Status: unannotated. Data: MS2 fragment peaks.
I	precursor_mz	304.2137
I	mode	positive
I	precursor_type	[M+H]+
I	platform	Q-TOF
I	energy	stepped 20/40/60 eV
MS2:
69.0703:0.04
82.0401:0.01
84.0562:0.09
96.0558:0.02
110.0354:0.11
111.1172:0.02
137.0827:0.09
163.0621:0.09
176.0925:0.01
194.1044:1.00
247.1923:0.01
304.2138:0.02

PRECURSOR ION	C16H26N5O+
FORMULA	C16H25N5O
RDBE	7
SMILES	CN(C(=O)Nc1ccn(CCC#N)n1)C1CCCCCCC1
